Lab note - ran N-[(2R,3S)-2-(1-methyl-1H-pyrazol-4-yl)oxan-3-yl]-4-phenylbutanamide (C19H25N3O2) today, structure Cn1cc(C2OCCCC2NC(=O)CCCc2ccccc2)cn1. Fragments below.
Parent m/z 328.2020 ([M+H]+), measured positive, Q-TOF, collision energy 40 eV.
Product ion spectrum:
> 30 %: 165.1031 [C9H13N2O+], 95.0612 [C5H7N2+], 137.0718 [C7H9N2O+]
5–30 %: 91.0550 [C7H7+], 109.0768 [C6H9N2+], 129.0706 [C10H9+], 182.1300 [C9H16N3O+], 83.0496 [C5H7O+], 83.0608 [C4H7N2+]
CCS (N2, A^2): 173.1
